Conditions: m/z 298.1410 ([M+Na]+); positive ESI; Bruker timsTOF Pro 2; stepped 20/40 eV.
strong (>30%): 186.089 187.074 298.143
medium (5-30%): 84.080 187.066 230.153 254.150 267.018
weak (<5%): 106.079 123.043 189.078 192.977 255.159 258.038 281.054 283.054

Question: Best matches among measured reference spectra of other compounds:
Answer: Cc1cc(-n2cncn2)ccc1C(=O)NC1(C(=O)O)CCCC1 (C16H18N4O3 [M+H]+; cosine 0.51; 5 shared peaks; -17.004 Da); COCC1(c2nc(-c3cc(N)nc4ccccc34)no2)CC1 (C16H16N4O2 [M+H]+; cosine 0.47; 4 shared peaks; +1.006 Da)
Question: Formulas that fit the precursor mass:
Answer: C16H21NO3 (-1.3 ppm), C10H22N5O2P (+2.4 ppm), C9H21N7OS (-3.8 ppm), C9H18FN7O2 (+4.3 ppm), C14H20F3NO (+7.6 ppm); 10 CHNOPSFCl formulas within 10 ppm
Question: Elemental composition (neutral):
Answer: C16H21NO3
Question: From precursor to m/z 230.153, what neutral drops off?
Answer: CHNaO2
Question: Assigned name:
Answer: 2-(2-benzylpropanamido)-2-cyclopropylpropanoic acid
Question: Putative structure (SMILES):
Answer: CC(Cc1ccccc1)C(=O)NC(C)(C(=O)O)C1CC1
